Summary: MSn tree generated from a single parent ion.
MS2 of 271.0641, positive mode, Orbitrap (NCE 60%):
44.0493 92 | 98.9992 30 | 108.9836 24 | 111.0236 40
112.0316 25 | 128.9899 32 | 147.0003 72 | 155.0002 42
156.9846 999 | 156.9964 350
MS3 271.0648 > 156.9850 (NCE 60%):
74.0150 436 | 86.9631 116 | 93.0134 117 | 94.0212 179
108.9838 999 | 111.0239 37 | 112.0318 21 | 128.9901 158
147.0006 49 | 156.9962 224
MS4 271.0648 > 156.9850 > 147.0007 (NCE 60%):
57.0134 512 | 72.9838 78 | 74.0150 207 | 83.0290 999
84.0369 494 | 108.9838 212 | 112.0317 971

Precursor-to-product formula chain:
C12H13ClFN2O2+ -(C5H10N2O)-> C7H3ClFO+
1. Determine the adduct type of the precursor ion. [M+H]+
2. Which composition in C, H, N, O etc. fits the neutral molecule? C12H12ClFN2O2
3. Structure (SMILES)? O=C1CN(C(=O)c2cccc(F)c2Cl)CCCN1
